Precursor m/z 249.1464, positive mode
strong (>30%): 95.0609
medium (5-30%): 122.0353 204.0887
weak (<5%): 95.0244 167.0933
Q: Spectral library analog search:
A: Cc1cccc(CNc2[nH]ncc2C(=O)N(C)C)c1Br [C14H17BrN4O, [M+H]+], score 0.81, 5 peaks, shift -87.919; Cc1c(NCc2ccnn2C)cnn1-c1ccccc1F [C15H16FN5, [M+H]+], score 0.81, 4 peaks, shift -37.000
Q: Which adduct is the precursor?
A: [M+H]+
Q: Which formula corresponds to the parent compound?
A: C11H16N6O
Q: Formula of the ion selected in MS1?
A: C11H17N6O+
Q: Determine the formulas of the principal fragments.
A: 204.0887 C9H10N5O+; 167.0933 C7H11N4O+; 122.0353 C5H4N3O+; 95.0609 C5H7N2+; 95.0244 C4H3N2O+
Q: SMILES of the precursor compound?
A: c1(CNc2[nH]ncc2C(=O)N(C)C)ccnn1C
Q: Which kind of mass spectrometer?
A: Bruker timsTOF Pro 2
Q: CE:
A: 20/40/60 eV combined
Q: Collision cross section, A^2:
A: 158.9
